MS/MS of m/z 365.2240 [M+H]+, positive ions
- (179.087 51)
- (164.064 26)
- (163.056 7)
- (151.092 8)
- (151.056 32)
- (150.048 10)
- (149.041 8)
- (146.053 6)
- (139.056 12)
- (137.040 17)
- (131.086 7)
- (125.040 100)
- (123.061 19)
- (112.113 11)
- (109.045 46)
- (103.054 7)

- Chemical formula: C20H29FN2O3
- Ring/double-bond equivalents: 7
- Report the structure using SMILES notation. c1(F)ccc2c(c1)OC(C)(C)CC2NC(=O)N1CCC(C)(COC)CC1
- Name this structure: N-(7-fluoro-2,2-dimethyl-3,4-dihydro-2H-1-benzopyran-4-yl)-4-(methoxymethyl)-4-methylpiperidine-1-carboxamide
- Instrument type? Bruker timsTOF Pro 2
- Collision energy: 60 eV
- CCS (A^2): 191.5
